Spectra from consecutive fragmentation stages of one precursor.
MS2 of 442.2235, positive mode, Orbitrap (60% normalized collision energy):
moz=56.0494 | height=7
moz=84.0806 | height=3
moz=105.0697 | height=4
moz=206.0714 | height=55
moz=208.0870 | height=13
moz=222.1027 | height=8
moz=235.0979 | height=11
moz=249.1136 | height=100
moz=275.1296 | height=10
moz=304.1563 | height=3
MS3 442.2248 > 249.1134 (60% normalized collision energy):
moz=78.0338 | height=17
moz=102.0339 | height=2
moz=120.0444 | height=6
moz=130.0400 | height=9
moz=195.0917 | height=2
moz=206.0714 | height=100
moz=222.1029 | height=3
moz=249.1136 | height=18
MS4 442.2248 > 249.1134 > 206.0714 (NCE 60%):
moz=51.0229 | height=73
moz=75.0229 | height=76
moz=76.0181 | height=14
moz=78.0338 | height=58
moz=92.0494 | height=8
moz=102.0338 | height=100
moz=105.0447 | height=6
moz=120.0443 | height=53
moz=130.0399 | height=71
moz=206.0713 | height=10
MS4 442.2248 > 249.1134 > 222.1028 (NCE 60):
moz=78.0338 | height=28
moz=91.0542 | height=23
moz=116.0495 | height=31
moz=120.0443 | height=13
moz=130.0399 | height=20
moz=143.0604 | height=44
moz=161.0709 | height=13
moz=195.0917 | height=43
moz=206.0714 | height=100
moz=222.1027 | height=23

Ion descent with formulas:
C26H28N5O2+ -(C11H15NO2)-> C15H13N4+ -(C2H5N)-> C13H8N3+
C26H28N5O2+ -(C11H15NO2)-> C15H13N4+ -(CHN)-> C14H12N3+
Q: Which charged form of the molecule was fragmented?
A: [M+H]+
Q: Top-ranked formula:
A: C26H27N5O2
Q: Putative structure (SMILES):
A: OC(COc1ccccc1)CN1CCN(c2nc(-c3cccnc3)nc3ccccc23)CC1
